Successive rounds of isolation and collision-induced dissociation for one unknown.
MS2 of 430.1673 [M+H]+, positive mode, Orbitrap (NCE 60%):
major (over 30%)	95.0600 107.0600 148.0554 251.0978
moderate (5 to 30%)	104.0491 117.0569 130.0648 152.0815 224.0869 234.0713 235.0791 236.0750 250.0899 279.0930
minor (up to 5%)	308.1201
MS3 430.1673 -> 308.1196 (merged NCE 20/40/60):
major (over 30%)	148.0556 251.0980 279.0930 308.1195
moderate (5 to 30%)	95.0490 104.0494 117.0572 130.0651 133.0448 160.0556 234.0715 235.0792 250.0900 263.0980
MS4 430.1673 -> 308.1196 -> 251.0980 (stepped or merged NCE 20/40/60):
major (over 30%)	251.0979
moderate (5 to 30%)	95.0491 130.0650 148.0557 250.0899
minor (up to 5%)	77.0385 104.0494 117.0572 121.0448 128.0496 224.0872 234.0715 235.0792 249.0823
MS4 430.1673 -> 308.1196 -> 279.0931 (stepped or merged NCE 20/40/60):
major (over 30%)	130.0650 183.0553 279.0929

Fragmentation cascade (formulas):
C24H21FN5O2+ -(C6H6N2O)-> C18H15FN3O+ -(C2H3NO)-> C16H12FN2+
C24H21FN5O2+ -(C6H6N2O)-> C18H15FN3O+ -(CH3N)-> C17H12FN2O+
Q: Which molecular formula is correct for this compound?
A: C24H20FN5O2
Q: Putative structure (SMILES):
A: c1ccc(NC(=O)CNC(=O)Cc2cn(-c3ccccc3)nc2-c2ccc(F)cc2)cn1
Q: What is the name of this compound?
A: 2-[3-(4-fluorophenyl)-1-phenyl-1H-pyrazol-4-yl]-N-{[(pyridin-3-yl)carbamoyl]methyl}acetamide
